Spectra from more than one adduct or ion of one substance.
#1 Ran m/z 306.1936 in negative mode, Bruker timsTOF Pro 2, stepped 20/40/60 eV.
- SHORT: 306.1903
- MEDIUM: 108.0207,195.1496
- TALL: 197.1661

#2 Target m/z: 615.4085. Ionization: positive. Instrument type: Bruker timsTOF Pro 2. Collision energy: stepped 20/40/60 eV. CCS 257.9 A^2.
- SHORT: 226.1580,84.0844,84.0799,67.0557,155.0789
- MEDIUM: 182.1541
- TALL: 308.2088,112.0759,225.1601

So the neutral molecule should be 307.2009 from 306.1936 as [M-H]-; 307.2006 from 615.4085 as [2M+H]+.
Question: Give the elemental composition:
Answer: C15H25N5O2
Question: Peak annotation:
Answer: from the [M-H]- precursor, 197.1661 C11H21N2O-; 195.1496 C11H19N2O-; 108.0207 C4H2N3O-
Question: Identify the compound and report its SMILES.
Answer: C1CC(C(=O)NC(C)C(C)C)CCN1C(=O)Nc1cn[nH]c1
Question: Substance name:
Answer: N4-(3-methylbutan-2-yl)-N1-(1H-pyrazol-4-yl)piperidine-1,4-dicarboxamide
